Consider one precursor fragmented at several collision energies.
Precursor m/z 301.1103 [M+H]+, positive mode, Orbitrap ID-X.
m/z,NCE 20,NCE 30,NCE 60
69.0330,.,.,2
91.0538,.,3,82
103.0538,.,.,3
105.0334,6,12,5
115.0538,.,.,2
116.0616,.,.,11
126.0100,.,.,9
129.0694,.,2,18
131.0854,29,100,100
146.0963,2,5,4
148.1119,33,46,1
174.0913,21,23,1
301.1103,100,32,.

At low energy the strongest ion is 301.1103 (C17H18ClN2O+), but at high energy 131.0854 (C10H11+) outgrows it.
What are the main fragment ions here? 174.0913 C11H12NO+, 148.1119 C10H14N+, 131.0854 C10H11+, 129.0694 C10H9+, 116.0616 C9H8+, 105.0334 C7H5O+, 91.0538 C7H7+
Which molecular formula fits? C17H17ClN2O
Structure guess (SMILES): c1(NC(=O)N2CCC(c3ccccc3)C2)ccc(Cl)cc1
